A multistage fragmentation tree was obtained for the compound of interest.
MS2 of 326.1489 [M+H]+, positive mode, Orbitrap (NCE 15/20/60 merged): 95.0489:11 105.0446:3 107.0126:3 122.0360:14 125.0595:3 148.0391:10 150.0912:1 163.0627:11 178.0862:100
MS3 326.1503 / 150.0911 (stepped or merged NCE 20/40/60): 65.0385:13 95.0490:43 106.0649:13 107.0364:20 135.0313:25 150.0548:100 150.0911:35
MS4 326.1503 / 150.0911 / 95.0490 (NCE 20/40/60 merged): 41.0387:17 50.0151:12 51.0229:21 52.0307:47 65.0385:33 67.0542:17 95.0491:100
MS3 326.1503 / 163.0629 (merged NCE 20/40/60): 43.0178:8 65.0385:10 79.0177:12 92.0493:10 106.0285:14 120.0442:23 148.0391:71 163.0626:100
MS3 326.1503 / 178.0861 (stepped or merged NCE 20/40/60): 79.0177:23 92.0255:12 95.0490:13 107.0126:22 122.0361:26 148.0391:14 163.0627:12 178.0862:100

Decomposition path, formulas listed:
C18H20N3O3+, minus C9H8N2O2 gives C9H12NO+, minus C3H5N gives C6H7O+
C18H20N3O3+, minus C9H11N2O gives C9H9NO2+
C18H20N3O3+, minus C8H8N2O gives C10H12NO2+
Formula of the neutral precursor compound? C18H19N3O3. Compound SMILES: N(=C(C)c1ccc(OC)cc1OC)n1c(C)cc(C)c(C#N)c1=O. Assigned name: 1-{[(1E)-1-(2,4-dimethoxyphenyl)ethylidene]amino}-4,6-dimethyl-2-oxo-1,2-dihydropyridine-3-carbonitrile.
